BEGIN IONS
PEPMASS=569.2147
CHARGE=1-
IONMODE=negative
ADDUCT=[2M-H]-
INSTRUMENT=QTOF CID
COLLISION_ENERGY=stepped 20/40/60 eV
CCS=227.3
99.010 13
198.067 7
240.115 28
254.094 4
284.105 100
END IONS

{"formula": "C15H15N3O3", "precursor_ion": "C30H29N6O6-", "fragments": "284.105 C15H14N3O3-, 254.094 C14H12N3O2-, 240.115 C14H14N3O-, 198.067 C11H8N3O-, 99.010 C4H3O3-", "smiles": "O=C(O)C1CC(=O)N(c2cccc(Cn3cccn3)c2)C1"}
